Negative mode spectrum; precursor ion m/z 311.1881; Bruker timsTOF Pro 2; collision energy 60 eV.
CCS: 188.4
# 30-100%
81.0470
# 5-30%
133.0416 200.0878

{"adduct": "[M-H]-", "formula": "C18H24N4O", "groups": "amide; aniline nitrogen; benzene ring; pyrazole", "smiles": "CCn1nc(C)cc1C(=O)Nc1cccc(NC2CCCC2)c1"}
